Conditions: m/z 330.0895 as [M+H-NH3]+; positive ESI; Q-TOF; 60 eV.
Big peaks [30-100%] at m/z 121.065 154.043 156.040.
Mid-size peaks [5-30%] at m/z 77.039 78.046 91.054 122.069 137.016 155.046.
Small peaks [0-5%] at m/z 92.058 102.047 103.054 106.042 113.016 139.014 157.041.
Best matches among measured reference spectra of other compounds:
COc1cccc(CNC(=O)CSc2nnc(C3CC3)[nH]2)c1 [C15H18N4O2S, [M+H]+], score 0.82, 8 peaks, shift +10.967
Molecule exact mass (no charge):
346.1084
Proposed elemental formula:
C18H19ClN2O3
Which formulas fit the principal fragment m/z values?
154.043 C8H9ClN+, 137.016 C8H6Cl+, 121.065 C8H9O+, 102.047 C8H6+, 91.054 C7H7+, 78.046 C6H6+, 77.039 C6H5+
Structure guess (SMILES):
COc1ccc(CC(=O)NC(C)(C(N)=O)c2cccc(Cl)c2)cc1
